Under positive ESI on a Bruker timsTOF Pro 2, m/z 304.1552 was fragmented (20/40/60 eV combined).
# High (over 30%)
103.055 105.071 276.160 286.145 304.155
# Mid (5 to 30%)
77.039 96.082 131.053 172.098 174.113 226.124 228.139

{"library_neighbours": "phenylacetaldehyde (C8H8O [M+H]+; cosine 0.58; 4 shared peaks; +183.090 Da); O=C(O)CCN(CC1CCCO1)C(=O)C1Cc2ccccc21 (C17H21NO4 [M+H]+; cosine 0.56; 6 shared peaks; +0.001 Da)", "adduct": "[M+H]+", "candidate_formulas": "C14H22FNO5 (-0.9 ppm), C18H17N5 (-1.6 ppm), C17H21NO4 (+2.9 ppm), C7H23Cl2N9 (+8.5 ppm); 23 CHNOPSFCl formulas within 10 ppm", "formula": "C17H21NO4", "precursor_ion": "C17H22NO4+", "fragments": "286.145 C17H20NO3+, 276.160 C16H22NO3+, 226.124 C15H16NO+, 174.113 C8H16NO3+, 105.071 C8H9+, 103.055 C8H7+, 96.082 C6H10N+, 77.039 C6H5+", "neutral_losses": "H2O (water) to 286.145; CO (carbon monoxide) to 276.160", "smiles": "COCC1(C(=O)O)CCCN(C(=O)C2Cc3ccccc32)C1"}
